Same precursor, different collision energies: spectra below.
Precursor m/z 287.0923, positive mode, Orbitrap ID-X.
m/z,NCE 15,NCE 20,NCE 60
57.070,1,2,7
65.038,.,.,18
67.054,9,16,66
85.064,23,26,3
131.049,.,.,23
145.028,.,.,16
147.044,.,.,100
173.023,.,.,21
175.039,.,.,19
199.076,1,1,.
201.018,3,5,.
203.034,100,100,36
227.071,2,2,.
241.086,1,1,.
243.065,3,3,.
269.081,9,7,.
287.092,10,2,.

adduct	[M+H-H2O]+
fragments	203.034 C11H7O4+; 175.039 C10H7O3+; 173.023 C10H5O3+; 85.064 C5H9O+; 67.054 C5H7+; 65.038 C5H5+
formula	C16H16O6
smiles	O(CC(O)C(C)(C)O)c1c2occc2cc2ccc(=O)oc12
name	Heraclenol
